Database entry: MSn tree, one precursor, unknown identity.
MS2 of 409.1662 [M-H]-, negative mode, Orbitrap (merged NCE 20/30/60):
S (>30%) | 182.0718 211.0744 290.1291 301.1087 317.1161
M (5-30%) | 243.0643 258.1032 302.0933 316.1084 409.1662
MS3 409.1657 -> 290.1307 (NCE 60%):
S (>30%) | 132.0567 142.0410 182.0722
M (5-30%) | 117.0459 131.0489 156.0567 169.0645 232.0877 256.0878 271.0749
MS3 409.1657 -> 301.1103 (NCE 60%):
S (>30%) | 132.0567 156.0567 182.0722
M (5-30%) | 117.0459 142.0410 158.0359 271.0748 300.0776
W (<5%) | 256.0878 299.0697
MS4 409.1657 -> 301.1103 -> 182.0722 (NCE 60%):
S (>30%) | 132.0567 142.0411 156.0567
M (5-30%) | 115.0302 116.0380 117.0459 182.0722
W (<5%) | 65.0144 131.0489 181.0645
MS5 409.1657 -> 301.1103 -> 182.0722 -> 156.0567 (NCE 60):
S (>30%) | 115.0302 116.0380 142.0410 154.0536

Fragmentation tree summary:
C25H21N4O2- -(C7H5NO)-> C18H16N3O-
C25H21N4O2- -(C7H8O)-> C18H13N4O- -(C7H5NO)-> C11H8N3- -(C2H2)-> C9H6N3-
Question: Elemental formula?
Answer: C25H22N4O2
Question: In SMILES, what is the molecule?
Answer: n1c2n(c3ccccc13)C(c1ccccc1OC)C(C(=O)Nc1ccccc1)=C(C)N2
